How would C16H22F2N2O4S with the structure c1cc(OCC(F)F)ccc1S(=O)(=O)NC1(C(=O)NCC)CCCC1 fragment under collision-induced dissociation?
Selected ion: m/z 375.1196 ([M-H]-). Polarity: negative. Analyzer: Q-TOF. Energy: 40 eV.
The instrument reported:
"92.026","39" = C6H4O-
"93.034","175" = C6H5O-
"107.037","121" = C6H5NO-
"108.021","98"
"119.051","67" = C8H7O-
"155.988","234" = C6H4O3S-
"157.047","52" = C8H7F2O-
"170.999","348"
"172.078","25"
"173.084","33"
"174.092","158"
"221.009","144" = C8H7F2O3S-
"236.020","1000" = C8H8F2NO3S-
"238.054","791" = C11H12NO3S-
"302.067","80" = C13H14F2NO3S-
"375.119","241" = C16H21F2N2O4S-
Collision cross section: 187.7
